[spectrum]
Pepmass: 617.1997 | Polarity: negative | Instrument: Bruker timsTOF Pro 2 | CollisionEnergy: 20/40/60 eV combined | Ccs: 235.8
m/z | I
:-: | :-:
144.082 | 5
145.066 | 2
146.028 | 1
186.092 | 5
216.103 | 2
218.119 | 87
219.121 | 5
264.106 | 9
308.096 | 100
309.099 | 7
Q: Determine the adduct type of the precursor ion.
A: [2M-H]-
Q: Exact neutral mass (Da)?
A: 309.1035
Q: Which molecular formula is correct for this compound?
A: C15H19NO4S
Q: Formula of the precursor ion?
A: C30H37N2O8S2-
Q: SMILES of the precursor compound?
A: COc1ccccc1CCC(=O)NC1(C(=O)O)CCSC1
